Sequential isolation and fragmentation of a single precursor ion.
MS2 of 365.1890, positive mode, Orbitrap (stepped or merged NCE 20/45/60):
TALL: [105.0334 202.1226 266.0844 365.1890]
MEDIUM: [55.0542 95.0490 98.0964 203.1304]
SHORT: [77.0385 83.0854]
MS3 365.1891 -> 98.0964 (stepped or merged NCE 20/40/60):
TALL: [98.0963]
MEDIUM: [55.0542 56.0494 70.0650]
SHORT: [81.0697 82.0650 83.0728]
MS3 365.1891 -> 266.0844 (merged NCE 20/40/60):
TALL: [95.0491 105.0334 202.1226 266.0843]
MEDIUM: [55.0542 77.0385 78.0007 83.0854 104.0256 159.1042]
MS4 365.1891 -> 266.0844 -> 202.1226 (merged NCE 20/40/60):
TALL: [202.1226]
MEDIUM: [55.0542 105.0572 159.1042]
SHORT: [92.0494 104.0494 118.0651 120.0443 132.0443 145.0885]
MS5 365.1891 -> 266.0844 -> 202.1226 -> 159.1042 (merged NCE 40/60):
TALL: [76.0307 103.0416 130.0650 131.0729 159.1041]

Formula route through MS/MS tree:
C19H29N2O3S+ -(C13H17NO3S)-> C6H12N+
C19H29N2O3S+ -(C6H13N)-> C13H16NO3S+ -(O2S)-> C13H16NO+ -(C2H3O)-> C11H13N+
Adduct	[M+H]+
Formula	C19H28N2O3S
Smiles	CC1CCCCN1C(=O)c1ccc(S(=O)(=O)N2CCCCC2C)cc1
